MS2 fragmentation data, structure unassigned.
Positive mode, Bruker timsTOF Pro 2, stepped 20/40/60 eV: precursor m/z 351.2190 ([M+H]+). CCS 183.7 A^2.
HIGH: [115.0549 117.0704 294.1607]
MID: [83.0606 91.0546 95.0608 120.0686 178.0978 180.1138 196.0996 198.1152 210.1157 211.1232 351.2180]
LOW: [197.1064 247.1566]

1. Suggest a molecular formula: C21H26N4O
2. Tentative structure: Cn1ccnc1C1C(NCC=Cc2ccccc2)CCC(=O)N1C1CC1
3. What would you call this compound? (5R,6R)-1-cyclopropyl-6-(1-methyl-1H-imidazol-2-yl)-5-[(3-phenylprop-2-en-1-yl)amino]piperidin-2-one
